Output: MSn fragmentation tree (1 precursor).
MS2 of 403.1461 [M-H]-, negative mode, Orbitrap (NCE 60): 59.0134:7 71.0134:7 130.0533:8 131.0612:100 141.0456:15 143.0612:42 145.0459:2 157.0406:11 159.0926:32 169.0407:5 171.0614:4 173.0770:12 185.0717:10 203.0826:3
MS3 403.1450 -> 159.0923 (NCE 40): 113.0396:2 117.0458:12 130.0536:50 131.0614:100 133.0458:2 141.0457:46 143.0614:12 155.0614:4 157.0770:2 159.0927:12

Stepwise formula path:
C24H20FN2O3- -(C14H9FO3)-> C10H11N2-
1. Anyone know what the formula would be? C24H21FN2O3
2. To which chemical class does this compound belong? Benzenoids > Naphthalenes
3. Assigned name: ONO-AE3-208
4. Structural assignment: CC(C(=O)Nc1cc(C#N)ccc1CCCC(=O)O)c1ccc(F)c2ccccc12
